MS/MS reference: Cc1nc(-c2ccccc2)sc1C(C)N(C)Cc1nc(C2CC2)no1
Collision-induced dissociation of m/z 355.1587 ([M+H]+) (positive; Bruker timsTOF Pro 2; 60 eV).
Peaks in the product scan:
ABUNDANT: m/z 104.0498, 176.0531
LESS ABUNDANT: m/z 70.0656, 73.0111
LOW ABUNDANCE: m/z 77.0391, 99.0266, 202.0688
